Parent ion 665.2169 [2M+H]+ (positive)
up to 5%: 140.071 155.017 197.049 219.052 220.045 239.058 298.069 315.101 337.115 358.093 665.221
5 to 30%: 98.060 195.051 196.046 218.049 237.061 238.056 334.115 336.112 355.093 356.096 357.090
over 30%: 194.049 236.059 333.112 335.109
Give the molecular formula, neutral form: C16H17ClN4O2. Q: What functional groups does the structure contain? amide, lactam, benzene ring, pyrazole, aryl chloride. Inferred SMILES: O=C(CC1CCCC(=O)N1)Nc1ccn(-c2ccccc2Cl)n1. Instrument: Bruker timsTOF Pro 2. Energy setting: 20/40/60 eV combined. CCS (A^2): 239.4.
